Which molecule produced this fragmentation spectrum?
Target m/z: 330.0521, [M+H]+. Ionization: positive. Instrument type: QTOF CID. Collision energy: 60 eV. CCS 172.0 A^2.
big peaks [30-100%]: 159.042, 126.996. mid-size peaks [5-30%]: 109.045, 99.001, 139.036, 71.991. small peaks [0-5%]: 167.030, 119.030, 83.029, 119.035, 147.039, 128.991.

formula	C13H10F3N3O2S
name	2-{2-[3-(trifluoromethyl)phenyl]acetamido}-1,3-thiazole-4-carboxamide
smiles	NC(=O)c1csc(NC(=O)Cc2cccc(C(F)(F)F)c2)n1
